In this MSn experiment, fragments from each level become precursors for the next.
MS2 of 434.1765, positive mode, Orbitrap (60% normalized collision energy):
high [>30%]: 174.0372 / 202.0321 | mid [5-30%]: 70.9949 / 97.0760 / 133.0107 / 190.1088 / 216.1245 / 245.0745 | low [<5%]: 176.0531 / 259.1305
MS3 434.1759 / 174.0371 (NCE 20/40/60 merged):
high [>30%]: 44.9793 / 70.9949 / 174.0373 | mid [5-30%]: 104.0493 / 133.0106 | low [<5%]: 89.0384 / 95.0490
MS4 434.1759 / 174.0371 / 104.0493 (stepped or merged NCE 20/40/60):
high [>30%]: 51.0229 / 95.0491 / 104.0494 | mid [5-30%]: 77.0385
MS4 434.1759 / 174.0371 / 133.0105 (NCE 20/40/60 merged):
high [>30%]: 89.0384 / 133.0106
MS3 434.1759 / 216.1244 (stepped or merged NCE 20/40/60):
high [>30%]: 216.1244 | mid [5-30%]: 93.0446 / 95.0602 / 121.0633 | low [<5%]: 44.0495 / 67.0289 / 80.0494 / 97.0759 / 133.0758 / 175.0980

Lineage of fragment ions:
C22H24N7OS+, minus C12H16N6O gives C10H8NS+, minus C2H3N gives C8H5S+
C22H24N7OS+, minus C11H10N2OS gives C11H14N5+
Question: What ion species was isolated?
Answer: [M+H]+
Question: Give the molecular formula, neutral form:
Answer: C22H23N7OS
Question: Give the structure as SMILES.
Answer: c1(C)nc(-c2ccccc2)sc1C(=O)NCCNc1cc(-n2nc(C)cc2C)ncn1
